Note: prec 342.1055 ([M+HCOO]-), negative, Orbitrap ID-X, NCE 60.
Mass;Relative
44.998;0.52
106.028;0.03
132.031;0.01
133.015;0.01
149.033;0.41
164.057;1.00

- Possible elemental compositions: C11H15N5O5 (-0.1 ppm), C7H11F4N9 (-0.2 ppm), C11H21ClFN3OS (-1.7 ppm), C8H16FN5O6 (-3.9 ppm); 17 CHNOPSFCl formulas within 5 ppm
- Identify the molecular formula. C11H15N5O5
- Metabolite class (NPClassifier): Carbohydrates; Nucleosides
- SMILES: c12ncn(C3OC(CO)C(O)C3O)c1nc(OC)nc2N
- Assigned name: Spongosine
